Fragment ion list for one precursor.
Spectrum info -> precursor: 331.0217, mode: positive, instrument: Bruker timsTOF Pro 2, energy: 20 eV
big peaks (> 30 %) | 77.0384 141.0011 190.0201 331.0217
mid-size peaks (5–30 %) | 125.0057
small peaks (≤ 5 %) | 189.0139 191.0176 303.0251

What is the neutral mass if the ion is [M+H-NH3]+? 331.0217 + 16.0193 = 347.0410 Da.
111 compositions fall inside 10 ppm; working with C15H13N3O3S2 (+3.3 ppm; RDBE 11).
Fragment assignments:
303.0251 C14H11N2O2S2+, loss of carbon monoxide (CO)
190.0201 C9H6N2OS+, loss of C6H5O2S
141.0011 C6H5O2S+, loss of C9H6N2OS
125.0057 C6H5OS+, loss of C9H6N2O2S
77.0384 C6H5+, loss of C9H6N2O3S2; phenyl
In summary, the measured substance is NC(=O)CN(c1nc2ccccc2s1)S(=O)(=O)c1ccccc1, of composition C15H13N3O3S2.
